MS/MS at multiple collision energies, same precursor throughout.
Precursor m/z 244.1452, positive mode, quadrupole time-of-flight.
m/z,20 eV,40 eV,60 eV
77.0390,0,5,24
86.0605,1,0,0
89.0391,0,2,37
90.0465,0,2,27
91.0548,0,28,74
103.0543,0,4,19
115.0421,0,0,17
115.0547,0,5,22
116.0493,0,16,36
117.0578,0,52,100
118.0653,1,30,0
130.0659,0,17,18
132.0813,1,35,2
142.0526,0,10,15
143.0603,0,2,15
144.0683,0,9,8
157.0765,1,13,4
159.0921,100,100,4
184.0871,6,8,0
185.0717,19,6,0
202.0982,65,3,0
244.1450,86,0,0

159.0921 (C10H11N2+) rules the low-energy spectrum, and 117.0578 (C8H7N+) rules the high-energy one.
Adduct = [M+H]+
Formula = C14H17N3O
Smiles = CC(C)NC(=O)c1cccc(-c2cnn(C)c2)c1
